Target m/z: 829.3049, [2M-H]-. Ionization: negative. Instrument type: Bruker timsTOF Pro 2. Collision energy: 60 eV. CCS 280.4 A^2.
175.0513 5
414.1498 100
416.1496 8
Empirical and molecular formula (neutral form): C21H25N3O4S
Which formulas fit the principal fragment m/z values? 175.0513 C9H7N2O2-
Compound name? 4-[3-(azepane-1-sulfonyl)benzamido]-N-methylbenzamide
Structure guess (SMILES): CNC(=O)c1ccc(NC(=O)c2cccc(S(=O)(=O)N3CCCCCC3)c2)cc1
